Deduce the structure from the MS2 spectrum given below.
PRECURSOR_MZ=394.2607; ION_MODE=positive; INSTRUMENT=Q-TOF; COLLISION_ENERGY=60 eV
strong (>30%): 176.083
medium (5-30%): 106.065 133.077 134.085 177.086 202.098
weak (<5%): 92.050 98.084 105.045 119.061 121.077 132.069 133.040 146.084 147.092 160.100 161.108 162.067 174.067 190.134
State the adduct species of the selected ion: [M+H]+
Identify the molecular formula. C23H31N5O
Connectivity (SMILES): C1CC(Cc2ccccc2)CN1C(=O)NCc1ccc(N2CCN(C)CC2)nc1
